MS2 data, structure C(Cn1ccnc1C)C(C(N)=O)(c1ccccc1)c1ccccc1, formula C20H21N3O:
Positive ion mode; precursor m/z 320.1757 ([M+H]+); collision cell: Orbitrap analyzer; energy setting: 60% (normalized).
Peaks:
182.0967/100 91.0541/45 117.0698/38 132.0444/25 104.0493/20 210.0919/19 115.0541/14 83.0602/10 238.1232/5 165.0700/3 120.0806/3 167.0860/3
